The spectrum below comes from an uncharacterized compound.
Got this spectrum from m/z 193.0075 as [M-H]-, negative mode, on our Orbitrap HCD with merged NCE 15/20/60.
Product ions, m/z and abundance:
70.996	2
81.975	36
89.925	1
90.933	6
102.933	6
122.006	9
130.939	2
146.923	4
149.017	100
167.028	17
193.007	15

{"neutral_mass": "194.0150", "precursor_ion": "C8H5N2O2S-", "fragments": "149.017 C7H5N2S-", "neutral_losses": "CO2 (carbon dioxide) to 149.017", "formula": "C8H6N2O2S", "rdbe": "7", "groups": "carboxylic acid, thiophene, pyrimidine", "smiles": "Cc1csc2c(C(=O)O)ncnc12"}
